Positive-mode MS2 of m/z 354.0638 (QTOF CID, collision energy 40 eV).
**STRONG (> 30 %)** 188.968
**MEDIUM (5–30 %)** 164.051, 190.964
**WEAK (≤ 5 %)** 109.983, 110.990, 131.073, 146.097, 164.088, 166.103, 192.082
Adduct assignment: [M+H]+
Top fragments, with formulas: 188.968 C6H5O3S2+, 164.051 C9H7FNO+, 110.990 C5H3OS+
Lost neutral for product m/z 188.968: C10H12FN
So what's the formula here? C16H16FNO3S2
Double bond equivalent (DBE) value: 9
Detected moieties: amide; benzene ring; thiophene; aryl fluoride
Predicted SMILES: N1(C(=O)c2csc(S(C)(=O)=O)c2)CCCc2c(C)ccc(F)c21
